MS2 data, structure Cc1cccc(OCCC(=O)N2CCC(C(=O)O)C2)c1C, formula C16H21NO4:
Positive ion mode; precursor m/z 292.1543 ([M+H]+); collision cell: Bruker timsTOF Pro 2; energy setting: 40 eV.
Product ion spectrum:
Large [above 30% of base peak]: 98.0602 [C5H8NO+] 170.0816 [C8H12NO3+] 70.0652 [C4H8N+] 142.0503 [C6H8NO3+] 135.0805 [C9H11O+] 105.0701 [C8H9+] 116.0708 [C5H10NO2+] 124.0394 [C6H6NO2+]
CCS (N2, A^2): 172.6
